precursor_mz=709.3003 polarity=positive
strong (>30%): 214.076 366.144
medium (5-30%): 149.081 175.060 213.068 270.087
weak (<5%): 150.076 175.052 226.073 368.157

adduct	[2M+Na]+
neutral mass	343.1557
formula	C16H18FN7O
fragments	214.076 C10H10FN3Na+, 149.081 C5H10N4Na+
smiles	Cc1cc(NC(=O)NCCCn2ccnn2)nn1-c1cccc(F)c1
instrument	Bruker timsTOF Pro 2
collision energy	60 eV
ccs	276.5
